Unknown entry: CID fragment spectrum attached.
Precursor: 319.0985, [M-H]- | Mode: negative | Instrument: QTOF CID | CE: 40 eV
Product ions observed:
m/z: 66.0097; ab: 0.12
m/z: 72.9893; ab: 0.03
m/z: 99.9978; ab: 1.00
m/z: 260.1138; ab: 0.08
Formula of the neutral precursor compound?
C13H16N6O2S
Top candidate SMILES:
O=C(NCc1cccnc1N1CCOCC1)Nc1nncs1
